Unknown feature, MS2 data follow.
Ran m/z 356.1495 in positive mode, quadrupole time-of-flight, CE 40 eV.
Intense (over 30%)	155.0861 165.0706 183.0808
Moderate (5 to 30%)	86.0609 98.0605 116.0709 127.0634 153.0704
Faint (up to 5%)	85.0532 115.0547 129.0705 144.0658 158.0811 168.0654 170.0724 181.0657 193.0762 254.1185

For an [M+H]+ ion, the uncharged species has mass 356.1495 - 1.0073 = 355.1422 Da.
Got 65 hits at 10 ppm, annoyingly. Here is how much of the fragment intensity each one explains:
C20H21NO5 +0.7 ppm, 99%
C10H22FN7O4S -4.4 ppm, 98%
C11H26N5O4PS -5.9 ppm, 98%
C18H18FN5O2 -6.3 ppm, 99%
Rather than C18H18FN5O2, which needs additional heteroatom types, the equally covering C20H21NO5 is selected (+0.7 ppm, RDBE 11).
Assigned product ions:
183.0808 C13H11O+, loss of C7H11NO4
165.0706 C13H9+, loss of C7H13NO5
155.0861 C12H11+, loss of C8H11NO5
127.0634 C6H9NO2+, loss of C14H13O3
86.0609 C4H8NO+, loss of C16H14O4
Output: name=2-[4-(2-{[1,1'-biphenyl]-2-yloxy}acetyl)morpholin-3-yl]acetic acid; formula=C20H21NO5; smiles=O=C(O)CC1COCCN1C(=O)COc1ccccc1-c1ccccc1
